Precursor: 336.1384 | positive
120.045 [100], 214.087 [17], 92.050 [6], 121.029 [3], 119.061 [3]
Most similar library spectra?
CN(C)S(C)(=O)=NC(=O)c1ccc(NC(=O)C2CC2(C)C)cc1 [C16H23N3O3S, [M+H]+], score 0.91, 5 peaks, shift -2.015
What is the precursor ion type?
[M+H]+
Neutral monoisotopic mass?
335.1304
Formula:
C16H21N3O3S
How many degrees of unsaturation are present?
8
Anyone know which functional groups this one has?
amide; benzene ring; alkyne
Annotation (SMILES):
C#CCCCC(=O)Nc1ccc(C(=O)N=S(C)(=O)N(C)C)cc1
Which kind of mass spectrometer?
Bruker timsTOF Pro 2
Collision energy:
40 eV
CCS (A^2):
186.4
